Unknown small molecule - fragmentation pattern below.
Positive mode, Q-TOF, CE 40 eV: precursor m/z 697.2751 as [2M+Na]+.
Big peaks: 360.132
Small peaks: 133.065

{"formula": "C19H19N3O3", "smiles": "O=C(NC1(c2noc(C3CC3)n2)CCCC1)c1coc2ccccc12"}
